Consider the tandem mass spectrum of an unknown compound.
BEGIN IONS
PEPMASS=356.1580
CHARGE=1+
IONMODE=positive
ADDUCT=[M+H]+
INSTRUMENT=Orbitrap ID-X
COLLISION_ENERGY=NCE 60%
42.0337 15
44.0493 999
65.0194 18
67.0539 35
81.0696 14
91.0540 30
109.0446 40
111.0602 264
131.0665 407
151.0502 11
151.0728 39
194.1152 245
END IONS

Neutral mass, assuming [M+H]+: 356.1580 - 1.0073 = 355.1507 Da.
5 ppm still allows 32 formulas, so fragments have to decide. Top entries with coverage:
C17H20F3N3O2 -0.1 ppm, 100%
C10H20F3N9S -2.0 ppm, 100%
C12H21ClF3N7 +2.3 ppm, 100%
C14H21F4N3O3 -3.3 ppm, 100%
C10H20F3N9S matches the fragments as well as C17H20F3N3O2; still, the formula is C17H20F3N3O2 (-0.1 ppm, RDBE 8).
Assigned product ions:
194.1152 C9H15F3N+, loss of C8H6N2O2
151.0728 C7H10F3+, loss of C10H11N3O2
131.0665 C7H9F2+, loss of C10H12FN3O2
111.0602 C7H8F+, loss of C10H13F2N3O2
109.0446 C7H6F+, loss of C10H15F2N3O2
91.0540 C7H7+, loss of C10H14F3N3O2
67.0539 C5H7+, loss of C12H14F3N3O2
44.0493 C2H6N+, loss of C15H15F3N2O2
Fragment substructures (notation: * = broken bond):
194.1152 *CN(C)C1CCC(C(F)(F)F)CC1
151.0728 *C1CCC(C(F)(F)F)CC1
Solution: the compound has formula C17H20F3N3O2 and SMILES CN(Cc1nnc(-c2ccccc2O)o1)C1CCC(C(F)(F)F)CC1.
